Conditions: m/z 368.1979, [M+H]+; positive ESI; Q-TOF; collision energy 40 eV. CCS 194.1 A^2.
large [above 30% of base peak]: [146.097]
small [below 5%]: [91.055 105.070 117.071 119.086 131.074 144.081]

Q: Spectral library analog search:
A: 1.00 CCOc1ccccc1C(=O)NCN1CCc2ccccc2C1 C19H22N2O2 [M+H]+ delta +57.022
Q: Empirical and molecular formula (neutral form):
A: C21H25N3O3
Q: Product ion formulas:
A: 146.097 C10H12N+, 119.086 C9H11+, 117.071 C9H9+
Q: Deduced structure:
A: c1ccc(NC(=O)CN(C)C(=O)CN2CCc3ccccc3C2)cc1OC
